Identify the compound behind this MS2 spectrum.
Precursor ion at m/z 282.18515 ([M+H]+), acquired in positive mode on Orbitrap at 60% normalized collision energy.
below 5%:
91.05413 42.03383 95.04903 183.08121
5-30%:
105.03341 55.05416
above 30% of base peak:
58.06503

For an [M+H]+ ion, the uncharged species has mass 282.18515 - 1.0073 = 281.1779 Da.
Candidates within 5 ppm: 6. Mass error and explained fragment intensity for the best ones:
C19H23NO -0.3 ppm, 100%
C11H25ClFN5 -1.3 ppm, 97%
C16H24FNO2 -4.4 ppm, 100%
Result: C19H23NO (-0.3 ppm, RDBE 9). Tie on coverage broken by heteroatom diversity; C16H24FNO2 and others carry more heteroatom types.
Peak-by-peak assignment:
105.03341 C7H5O+, loss of C12H19N
91.05413 C7H7+, loss of C12H17NO
58.06503 C3H8N+, loss of C16H16O; dimethyliminium
55.05416 C4H7+, loss of C15H17NO
Substructures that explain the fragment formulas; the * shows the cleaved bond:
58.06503 *CN(C)C
Verdict: Blarcamesine, formula C19H23NO, SMILES c1ccccc1C1(c2ccccc2)OCCC1CN(C)C.
